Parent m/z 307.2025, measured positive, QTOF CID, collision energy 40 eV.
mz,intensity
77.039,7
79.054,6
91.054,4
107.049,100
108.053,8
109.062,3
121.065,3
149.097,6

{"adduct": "[M+H]+", "diagnostic_ions": "91.054 = benzyl/tropylium; 77.039 = phenyl", "formula": "C17H26N2O3", "rdbe": "6", "smiles": "COCC1(C(N)=O)CCCN1Cc1ccccc1OC(C)C"}
